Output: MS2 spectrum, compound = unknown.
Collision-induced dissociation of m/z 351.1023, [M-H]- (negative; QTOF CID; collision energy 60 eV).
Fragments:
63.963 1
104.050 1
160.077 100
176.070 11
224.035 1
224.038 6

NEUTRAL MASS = 352.1093
FRAGMENTS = 224.038 C10H10NO3S-; 160.077 C10H10NO-
FORMULA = C16H20N2O5S
GROUPS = carboxylic acid; lactam; sulfonamide; benzene ring; pyrrolidine
SMILES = CC1CCC(C(=O)O)N1S(=O)(=O)c1ccc(N2CCCC2=O)cc1
NAME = rac-(2R,5R)-5-methyl-1-[4-(2-oxopyrrolidin-1-yl)benzenesulfonyl]pyrrolidine-2-carboxylic acid
